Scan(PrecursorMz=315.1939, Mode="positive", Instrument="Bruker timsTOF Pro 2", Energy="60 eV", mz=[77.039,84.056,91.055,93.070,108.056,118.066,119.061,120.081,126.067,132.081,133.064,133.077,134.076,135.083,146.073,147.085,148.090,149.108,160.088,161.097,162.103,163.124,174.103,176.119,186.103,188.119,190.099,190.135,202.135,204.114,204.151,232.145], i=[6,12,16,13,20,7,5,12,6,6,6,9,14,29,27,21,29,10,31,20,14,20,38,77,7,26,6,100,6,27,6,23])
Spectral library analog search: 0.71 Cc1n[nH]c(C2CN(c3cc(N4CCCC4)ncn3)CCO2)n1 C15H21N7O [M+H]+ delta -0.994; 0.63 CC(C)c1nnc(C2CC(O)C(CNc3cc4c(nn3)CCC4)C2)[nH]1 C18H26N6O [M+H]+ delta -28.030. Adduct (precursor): [M+H]+. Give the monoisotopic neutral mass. 314.1855. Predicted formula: C16H22N6O. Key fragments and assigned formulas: 190.135 C11H16N3+, 176.119 C10H14N3+, 174.103 C10H12N3+. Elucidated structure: Cn1cnnc1C1CN(c2ncnc3c2CCCCC3)CCO1. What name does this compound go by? 4-{5H,6H,7H,8H,9H-cyclohepta[d]pyrimidin-4-yl}-2-(4-methyl-4H-1,2,4-triazol-3-yl)morpholine.
